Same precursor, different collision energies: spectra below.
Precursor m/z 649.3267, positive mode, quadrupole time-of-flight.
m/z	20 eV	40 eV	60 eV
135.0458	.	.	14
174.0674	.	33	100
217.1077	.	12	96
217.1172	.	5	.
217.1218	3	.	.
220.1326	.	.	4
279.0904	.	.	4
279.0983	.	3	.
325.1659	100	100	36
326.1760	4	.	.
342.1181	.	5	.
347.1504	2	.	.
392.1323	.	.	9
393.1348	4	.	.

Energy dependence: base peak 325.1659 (C18H21N4O2+) at low CE -> 174.0674 (C9H8N3O+) at high CE.
ADDUCT: [2M+H]+
FORMULA: C18H20N4O2
SMILES: Cc1cccc(OCCNC(=O)c2cnc3cc(C)nn3c2C)c1
